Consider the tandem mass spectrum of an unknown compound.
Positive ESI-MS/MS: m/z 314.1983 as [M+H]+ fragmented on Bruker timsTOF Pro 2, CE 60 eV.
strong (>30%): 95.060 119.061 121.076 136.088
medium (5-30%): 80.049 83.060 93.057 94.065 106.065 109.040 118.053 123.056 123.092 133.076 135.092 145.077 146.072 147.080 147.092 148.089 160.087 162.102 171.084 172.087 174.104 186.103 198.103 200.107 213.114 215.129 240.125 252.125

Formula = C17H23N5O
Name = 2-cyclobutyl-6-methyl-N-[(2S,3S)-2-(1-methyl-1H-pyrazol-5-yl)oxolan-3-yl]pyrimidin-4-amine
Smiles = Cc1cc(NC2CCOC2c2ccnn2C)nc(C2CCC2)n1
